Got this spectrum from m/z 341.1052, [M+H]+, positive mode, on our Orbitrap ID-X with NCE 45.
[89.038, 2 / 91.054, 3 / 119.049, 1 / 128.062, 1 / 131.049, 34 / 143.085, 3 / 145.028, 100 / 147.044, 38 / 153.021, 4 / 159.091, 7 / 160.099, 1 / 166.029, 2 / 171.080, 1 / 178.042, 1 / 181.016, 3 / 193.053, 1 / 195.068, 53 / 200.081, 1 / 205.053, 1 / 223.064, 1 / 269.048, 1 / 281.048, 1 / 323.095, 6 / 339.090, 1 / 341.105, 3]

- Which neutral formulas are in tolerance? C19H17ClN2O2 (+0.2 ppm), C16H20O6S (-0.4 ppm), C12H16F4N4OS (-0.5 ppm), C11H18ClF5N2O2 (+0.7 ppm), C16H18ClFN2O3 (-3.2 ppm); 43 CHNOPSFCl formulas within 5 ppm
- Top-ranked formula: C19H17ClN2O2
- Which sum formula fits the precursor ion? C19H18ClN2O2+
- What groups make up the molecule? amide; aniline nitrogen; benzene ring; pyrrolidine; furan; aryl chloride
- Top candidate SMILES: O=C(Nc1cccc(Cl)c1N1CCCC1)c1cc2ccccc2o1
